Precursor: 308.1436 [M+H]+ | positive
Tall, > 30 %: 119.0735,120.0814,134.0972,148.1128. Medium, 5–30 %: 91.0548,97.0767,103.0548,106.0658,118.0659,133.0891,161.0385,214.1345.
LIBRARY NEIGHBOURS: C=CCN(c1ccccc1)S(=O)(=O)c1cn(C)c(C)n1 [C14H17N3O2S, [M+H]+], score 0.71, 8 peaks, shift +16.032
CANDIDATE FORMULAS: C12H22FN3O3S (-0.9 ppm), C15H21N3O2S (+2.9 ppm), C10H19F2N7S (-8.9 ppm); 31 CHNOPSFCl formulas within 10 ppm
FORMULA: C15H21N3O2S
FRAGMENTS: 148.1128 C10H14N+; 134.0972 C9H12N+; 120.0814 C8H10N+; 119.0735 C8H9N+; 97.0767 C5H9N2+
SMILES: CCc1ccc(CC)c(NS(=O)(=O)c2c(C)cnn2C)c1
INSTRUMENT: Bruker timsTOF Pro 2
COLLISION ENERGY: 40 eV
CCS: 170.0
